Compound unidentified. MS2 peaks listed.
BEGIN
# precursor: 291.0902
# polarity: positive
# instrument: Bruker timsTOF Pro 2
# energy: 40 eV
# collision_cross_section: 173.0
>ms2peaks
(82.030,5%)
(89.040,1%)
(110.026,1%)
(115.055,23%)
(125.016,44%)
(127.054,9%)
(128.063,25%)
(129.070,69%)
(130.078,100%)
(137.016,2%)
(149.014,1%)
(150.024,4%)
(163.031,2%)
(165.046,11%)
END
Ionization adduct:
[M+H]+
Based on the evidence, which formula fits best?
C15H15ClN2O2
Molecule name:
3-methyl-N-[(1r,3r)-3-(2-chlorophenyl)cyclobutyl]-1,2-oxazole-5-carboxamide
Annotated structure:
Cc1cc(C(=O)NC2CC(c3ccccc3Cl)C2)on1
